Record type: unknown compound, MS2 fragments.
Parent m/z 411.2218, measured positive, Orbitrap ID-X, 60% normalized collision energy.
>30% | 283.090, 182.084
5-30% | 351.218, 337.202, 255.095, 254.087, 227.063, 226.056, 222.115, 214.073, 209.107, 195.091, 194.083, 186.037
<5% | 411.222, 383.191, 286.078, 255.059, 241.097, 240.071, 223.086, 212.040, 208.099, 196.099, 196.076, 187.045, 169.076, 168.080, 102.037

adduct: [M+H]+
formula: C23H30N4OS
rdbe: 11
smiles: CCCN1CCN(C(=O)c2ccc(-c3ccc(N4CCSCC4)nc3)cc2)CC1
name: 4-{5-[4-(4-PROPYLPIPERAZINE-1-CARBONYL)PHENYL]PYRIDIN-2-YL}THIOMORPHOLINE
